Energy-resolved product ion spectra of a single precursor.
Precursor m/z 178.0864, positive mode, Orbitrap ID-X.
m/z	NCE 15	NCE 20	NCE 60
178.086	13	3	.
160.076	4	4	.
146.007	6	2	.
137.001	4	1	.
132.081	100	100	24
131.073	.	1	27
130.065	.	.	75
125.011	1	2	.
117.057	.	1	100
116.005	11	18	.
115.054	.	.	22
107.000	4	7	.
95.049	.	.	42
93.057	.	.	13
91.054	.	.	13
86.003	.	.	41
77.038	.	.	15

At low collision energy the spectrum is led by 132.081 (C9H10N+); at high energy, 117.057 (C8H7N+) takes over.
ADDUCT	[M+H]+
FRAGMENTS	132.081 C9H10N+, 131.073 C9H9N+, 130.065 C9H8N+, 117.057 C8H7N+, 115.054 C9H7+, 93.057 C6H7N+, 77.038 C6H5+
FORMULA	C10H11NO2
SMILES	O=C(O)C1(Nc2ccccc2)CC1
